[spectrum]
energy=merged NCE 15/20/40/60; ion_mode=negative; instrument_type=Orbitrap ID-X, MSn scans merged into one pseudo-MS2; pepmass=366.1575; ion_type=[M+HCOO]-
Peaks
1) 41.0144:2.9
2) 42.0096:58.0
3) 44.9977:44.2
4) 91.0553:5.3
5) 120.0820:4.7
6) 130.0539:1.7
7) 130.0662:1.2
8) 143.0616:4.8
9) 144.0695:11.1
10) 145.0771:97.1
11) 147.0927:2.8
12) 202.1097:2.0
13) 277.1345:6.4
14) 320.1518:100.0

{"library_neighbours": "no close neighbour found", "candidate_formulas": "C18H19N5O (+1.0 ppm), C10H20F5N5O (+1.5 ppm), C18H27NS2 (+2.5 ppm), C16H24N3O2P (-4.1 ppm), C17H24ClN3O (-4.6 ppm); 12 CHNOPSFCl formulas within 5 ppm", "formula": "C18H19N5O", "smiles": "c1(C)cc(-n2nnnc2CNC(=O)Cc2ccccc2)ccc1C"}
